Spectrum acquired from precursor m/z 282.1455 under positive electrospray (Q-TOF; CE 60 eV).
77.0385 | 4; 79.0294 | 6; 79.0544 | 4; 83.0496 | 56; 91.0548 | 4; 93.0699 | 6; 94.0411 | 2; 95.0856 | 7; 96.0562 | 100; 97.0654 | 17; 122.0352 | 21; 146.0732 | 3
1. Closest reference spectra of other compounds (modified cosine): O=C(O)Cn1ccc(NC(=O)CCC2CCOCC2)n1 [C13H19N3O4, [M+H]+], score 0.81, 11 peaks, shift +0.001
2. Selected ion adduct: [M+H]+
3. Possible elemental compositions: C13H19N3O4 (+2.4 ppm), C11H24NO5P (-3.5 ppm), C14H20FN3S (+7.2 ppm), C13H20ClN5 (-8.9 ppm), C10H23N3O4S (-9.6 ppm); 17 CHNOPSFCl formulas within 10 ppm
4. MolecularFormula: C13H19N3O4
5. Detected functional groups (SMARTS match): carboxylic acid, amide, pyrazole
6. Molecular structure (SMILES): CC(C(=O)Nc1ccn(CC(=O)O)n1)C1CCOCC1
7. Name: 2-{3-[2-(oxan-4-yl)propanamido]-1H-pyrazol-1-yl}acetic acid
